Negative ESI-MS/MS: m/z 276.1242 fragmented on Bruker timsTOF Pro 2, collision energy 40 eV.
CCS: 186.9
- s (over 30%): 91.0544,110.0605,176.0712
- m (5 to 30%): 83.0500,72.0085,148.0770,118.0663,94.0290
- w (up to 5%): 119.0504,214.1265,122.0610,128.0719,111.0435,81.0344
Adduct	[M-H]-
Precursor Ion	C15H18NO4-
Formula	C15H19NO4
Groups	carboxylic acid, amide, benzene ring
Smiles	CC1CCC(C(=O)NCCc2cccc(C(=O)O)c2)O1
Name	3-{2-[(5-methyloxolan-2-yl)formamido]ethyl}benzoic acid
